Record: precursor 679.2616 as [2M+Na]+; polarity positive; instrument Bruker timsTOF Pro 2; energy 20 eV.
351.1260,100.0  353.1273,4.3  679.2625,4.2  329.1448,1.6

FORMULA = C17H20N4OS
PRECURSOR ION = C34H40N8NaO2S2+
FRAGMENTS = 351.1260 C17H20N4NaOS+
